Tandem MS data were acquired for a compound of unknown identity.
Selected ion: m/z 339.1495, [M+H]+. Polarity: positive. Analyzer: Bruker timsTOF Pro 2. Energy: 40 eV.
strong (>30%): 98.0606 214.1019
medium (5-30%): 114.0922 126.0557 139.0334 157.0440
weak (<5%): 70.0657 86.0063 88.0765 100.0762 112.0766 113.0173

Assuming [M+H]+, what neutral mass results? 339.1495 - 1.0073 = 338.1422 Da.
Elemental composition C15H22N4O3S (+2.8 ppm, RDBE 7), picked from 52 formulas within 10 ppm.
Which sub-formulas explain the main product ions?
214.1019 C9H16N3OS+, loss of C6H7NO2
157.0440 C6H9N2OS+, loss of C9H14N2O2
139.0334 C6H7N2S+, loss of C9H16N2O3
126.0557 C6H8NO2+, loss of C9H15N3OS
114.0922 C6H12NO+, loss of C9H11N3O2S
112.0766 C6H10NO+, loss of C9H13N3O2S
98.0606 C5H8NO+, loss of C10H15N3O2S
70.0657 C4H8N+, loss of C11H15N3O3S; pyrrolinium (proline/pyrrolidine immonium)
Fragmentation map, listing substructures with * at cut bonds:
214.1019 *N(CC1CN(C)CCO1)c1nccs1
157.0440 *CC(=O)N(C*)c1nccs1
126.0557 *C(=O)CN1CCCC1=O
114.0922 *CC1CN(C)CCO1
The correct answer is N-[(4-methylmorpholin-2-yl)methyl]-2-(2-oxopyrrolidin-1-yl)-N-(1,3-thiazol-2-yl)acetamide, C15H22N4O3S, SMILES CN1CCOC(CN(C(=O)CN2CCCC2=O)c2nccs2)C1.
